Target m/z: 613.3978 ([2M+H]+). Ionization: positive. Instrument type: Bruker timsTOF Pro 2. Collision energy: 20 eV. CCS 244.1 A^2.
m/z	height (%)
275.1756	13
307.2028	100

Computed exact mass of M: 306.1943. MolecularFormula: C17H26N2O3. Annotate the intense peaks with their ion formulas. 307.2028 C17H27N2O3+, 275.1756 C16H23N2O2+. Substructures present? methoxy, urea, benzene ring, morpholine. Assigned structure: CCC1(C)CN(C(=O)NCc2cccc(COC)c2)CCO1.
